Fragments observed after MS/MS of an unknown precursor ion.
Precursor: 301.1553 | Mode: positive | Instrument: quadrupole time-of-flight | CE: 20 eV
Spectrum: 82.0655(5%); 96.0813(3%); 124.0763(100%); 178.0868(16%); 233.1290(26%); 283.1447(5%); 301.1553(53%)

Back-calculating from [M+H]+, 301.1553 - 1.0073 yields a neutral mass of 300.1480 Da.
33 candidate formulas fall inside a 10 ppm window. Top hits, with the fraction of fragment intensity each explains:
C8H22FN6O3P +1.7 ppm, 100%
C17H20N2O3 +2.1 ppm, 100%
C12H21ClN6O +5.0 ppm, 97%
C11H21N6O2P +5.5 ppm, 97%
Fragment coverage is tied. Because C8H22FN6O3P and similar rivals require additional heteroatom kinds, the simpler C17H20N2O3 is chosen (+2.1 ppm; RDBE 9).
Subformula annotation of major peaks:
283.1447 C17H19N2O2+, loss of water (H2O)
233.1290 C13H17N2O2+, loss of C4H4O
178.0868 C10H12NO2+, loss of C7H9NO
124.0763 C7H10NO+, loss of C10H11NO2
82.0655 C5H8N+, loss of C12H13NO3
Answer: C17H20N2O3, O(Cc1ncc(C(C)C)o1)c1cccc(NC(=O)C2CC2)c1
